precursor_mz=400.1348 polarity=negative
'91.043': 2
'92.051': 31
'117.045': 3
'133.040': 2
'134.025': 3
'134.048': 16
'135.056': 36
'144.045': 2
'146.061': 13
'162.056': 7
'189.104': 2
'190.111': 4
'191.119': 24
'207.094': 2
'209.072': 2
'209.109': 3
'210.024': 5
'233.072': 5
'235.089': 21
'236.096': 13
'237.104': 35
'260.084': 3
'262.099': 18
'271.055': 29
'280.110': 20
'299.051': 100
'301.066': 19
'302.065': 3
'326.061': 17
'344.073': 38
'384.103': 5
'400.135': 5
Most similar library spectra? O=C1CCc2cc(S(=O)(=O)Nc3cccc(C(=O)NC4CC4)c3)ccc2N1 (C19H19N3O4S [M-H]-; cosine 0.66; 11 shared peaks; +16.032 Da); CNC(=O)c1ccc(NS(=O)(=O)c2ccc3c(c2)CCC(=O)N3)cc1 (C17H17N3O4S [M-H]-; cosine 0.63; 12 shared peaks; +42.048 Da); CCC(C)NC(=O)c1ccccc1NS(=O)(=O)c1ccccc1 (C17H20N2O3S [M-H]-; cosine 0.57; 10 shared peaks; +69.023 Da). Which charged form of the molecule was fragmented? [M-H]-. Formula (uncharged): C20H23N3O4S. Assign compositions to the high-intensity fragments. 344.073 C16H14N3O4S-; 299.051 C15H11N2O3S-; 271.055 C14H11N2O2S-; 135.056 C7H7N2O-; 92.051 C6H6N-. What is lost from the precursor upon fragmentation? C4H8 (butene) to 344.073. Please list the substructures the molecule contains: amide; lactam; aniline nitrogen; sulfonamide; benzene ring. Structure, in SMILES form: CC(C)(C)NC(=O)c1ccc(NS(=O)(=O)c2ccc3c(c2)CCC(=O)N3)cc1. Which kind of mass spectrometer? Bruker timsTOF Pro 2. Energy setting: 60 eV. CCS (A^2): 207.6.
